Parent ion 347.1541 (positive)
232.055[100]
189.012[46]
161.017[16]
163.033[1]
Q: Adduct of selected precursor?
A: [M+H]+
Q: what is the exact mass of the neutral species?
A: 346.1463
Q: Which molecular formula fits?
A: C17H22N4O2S
Q: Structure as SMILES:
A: CC1(C)COCCN1CCNC(=O)c1cnc(-c2ccccn2)s1
Q: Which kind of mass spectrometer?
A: Bruker timsTOF Pro 2
Q: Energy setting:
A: 40 eV
Q: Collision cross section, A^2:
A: 184.5
